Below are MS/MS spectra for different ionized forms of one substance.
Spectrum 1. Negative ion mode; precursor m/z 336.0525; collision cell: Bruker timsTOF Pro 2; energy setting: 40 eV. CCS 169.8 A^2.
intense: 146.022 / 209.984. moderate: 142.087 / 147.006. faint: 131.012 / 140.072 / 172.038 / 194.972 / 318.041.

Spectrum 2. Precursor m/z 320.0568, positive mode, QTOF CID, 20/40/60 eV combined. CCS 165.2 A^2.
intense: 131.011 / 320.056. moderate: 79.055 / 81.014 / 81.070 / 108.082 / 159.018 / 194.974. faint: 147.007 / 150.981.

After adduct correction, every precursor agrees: 337.0598 from 336.0525 as [M-H]-; 337.0601 from 320.0568 as [M+H-H2O]+.
Which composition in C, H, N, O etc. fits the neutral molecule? C13H14F3NO4S
Major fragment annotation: from the [M+H-H2O]+ precursor, 194.974 C6H2F3O2S+, 131.011 C6H2F3+, 81.070 C6H9+, 79.055 C6H7+
Canonical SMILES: C1CC(NS(=O)(=O)c2cc(F)c(F)c(F)c2)CCC1C(=O)O
